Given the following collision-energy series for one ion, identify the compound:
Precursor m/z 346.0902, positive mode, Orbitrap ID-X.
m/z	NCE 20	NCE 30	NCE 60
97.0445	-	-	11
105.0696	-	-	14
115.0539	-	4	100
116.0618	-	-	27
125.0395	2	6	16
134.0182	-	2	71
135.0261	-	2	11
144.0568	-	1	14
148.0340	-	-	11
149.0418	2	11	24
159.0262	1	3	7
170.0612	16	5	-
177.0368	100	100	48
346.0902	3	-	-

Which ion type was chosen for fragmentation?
[M+H]+
Which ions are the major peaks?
177.0368 C10H9OS+, 170.0612 C8H9FNO2+, 149.0418 C9H9S+, 148.0340 C9H8S+, 135.0261 C8H7S+, 134.0182 C8H6S+, 125.0395 C7H6FO+, 97.0445 C6H6F+
Formula:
C18H16FNO3S
Translate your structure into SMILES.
O=C(COc1ccccc1F)NCCc1ccc(-c2ccoc2)s1
